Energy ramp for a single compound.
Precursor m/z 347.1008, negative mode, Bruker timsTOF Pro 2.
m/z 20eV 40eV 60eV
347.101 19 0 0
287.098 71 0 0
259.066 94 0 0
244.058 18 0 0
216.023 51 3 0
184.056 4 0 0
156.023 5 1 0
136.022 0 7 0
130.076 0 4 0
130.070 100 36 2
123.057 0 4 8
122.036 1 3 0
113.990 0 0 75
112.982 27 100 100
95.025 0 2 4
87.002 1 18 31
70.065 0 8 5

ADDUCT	[M-H]-
FORMULA	C16H20N4OS2
SMILES	CC1SCCN(C(=O)NCc2nnc(-c3ccccc3)s2)C1C
